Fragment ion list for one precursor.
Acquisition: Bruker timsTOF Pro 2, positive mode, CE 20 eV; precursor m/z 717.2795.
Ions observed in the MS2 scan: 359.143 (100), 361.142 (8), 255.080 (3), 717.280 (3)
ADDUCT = [2M+H]+
FORMULA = C19H22N2O3S
SMILES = CC(c1ccccc1)N(C)C(=O)c1ccc(N2CCCS2(=O)=O)cc1
